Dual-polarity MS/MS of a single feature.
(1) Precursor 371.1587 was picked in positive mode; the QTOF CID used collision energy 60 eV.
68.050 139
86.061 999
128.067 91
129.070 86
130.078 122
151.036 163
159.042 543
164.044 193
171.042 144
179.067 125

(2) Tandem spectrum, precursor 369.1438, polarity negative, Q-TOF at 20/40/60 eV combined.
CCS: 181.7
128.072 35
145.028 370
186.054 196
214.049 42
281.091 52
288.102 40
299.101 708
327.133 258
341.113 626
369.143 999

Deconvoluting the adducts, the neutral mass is 370.1514 from 371.1587 as [M+H]+, 370.1511 from 369.1438 as [M-H]-.
- Give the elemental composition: C18H21F3N2O3
- Annotate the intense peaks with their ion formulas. from the [M-H]- precursor, 341.113 C16H16F3N2O3-; 327.133 C16H18F3N2O2-; 299.101 C14H14F3N2O2-; 186.054 C9H7F3N-; 145.028 C7H4F3-
- Annotation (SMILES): CC(=O)N1CC(O)CC1C(=O)NC1(c2cccc(C(F)(F)F)c2)CCC1
- Which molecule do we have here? (2R,4R)-1-acetyl-4-hydroxy-N-{1-[3-(trifluoromethyl)phenyl]cyclobutyl}pyrrolidine-2-carboxamide
